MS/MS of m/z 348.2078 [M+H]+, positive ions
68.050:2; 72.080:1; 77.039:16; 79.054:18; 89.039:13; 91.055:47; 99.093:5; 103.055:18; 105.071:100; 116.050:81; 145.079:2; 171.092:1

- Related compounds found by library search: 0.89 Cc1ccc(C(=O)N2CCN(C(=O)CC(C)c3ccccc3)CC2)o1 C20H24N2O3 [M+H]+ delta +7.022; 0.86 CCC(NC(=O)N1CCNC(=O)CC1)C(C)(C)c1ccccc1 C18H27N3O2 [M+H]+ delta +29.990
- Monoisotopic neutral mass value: 347.1998
- Neutral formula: C22H25N3O
- What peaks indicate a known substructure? 91.055 = benzyl/tropylium; 77.039 = phenyl
- Top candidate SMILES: N#Cc1ccc(CN2CCCN(C(=O)CCc3ccccc3)CC2)cc1
- MS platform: Bruker timsTOF Pro 2
- Energy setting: 60 eV
- CCS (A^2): 185.2
